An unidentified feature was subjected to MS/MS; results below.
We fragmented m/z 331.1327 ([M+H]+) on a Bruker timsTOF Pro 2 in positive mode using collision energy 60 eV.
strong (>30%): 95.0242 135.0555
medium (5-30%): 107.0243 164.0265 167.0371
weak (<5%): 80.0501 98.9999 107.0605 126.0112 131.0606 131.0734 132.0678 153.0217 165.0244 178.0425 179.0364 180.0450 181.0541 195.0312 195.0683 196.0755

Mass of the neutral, [M+H]+ basis: 331.1327 - 1.0073 = 330.1254 Da
Neutral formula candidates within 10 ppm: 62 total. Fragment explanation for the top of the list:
C12H16F2N6O3 +0.7 ppm, 99%
C17H19ClN4O +2.1 ppm, 99%
C15H18N6OS -2.6 ppm, 100%
The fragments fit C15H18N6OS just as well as C17H19ClN4O, but the true formula is C17H19ClN4O (+2.1 ppm, RDBE 10).
How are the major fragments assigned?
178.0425 C10H9ClN+, loss of C7H11N3O
167.0371 C8H8ClN2+, loss of C9H12N2O
164.0265 C9H7ClN+, loss of C8H13N3O
153.0217 C7H6ClN2+, loss of C10H14N2O
135.0555 C7H7N2O+, loss of C10H13ClN2
132.0678 C8H8N2+, loss of C9H12ClN2O
107.0243 C5H3N2O+, loss of C12H17ClN2
95.0242 C4H3N2O+, loss of C13H17ClN2
Which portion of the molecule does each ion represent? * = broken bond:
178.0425 *CCCN(C)c1ccc(Cl)cc1*
164.0265 *CCN(C)c1ccc(Cl)cc1*
135.0555 *C(=O)c1cnn(C2CC2)c1
95.0242 *C(=O)c1cnn(*)c1
Taken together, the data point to CN1CCCN(C(=O)c2cnn(C3CC3)c2)c2cc(Cl)ccc21 (C17H19ClN4O).
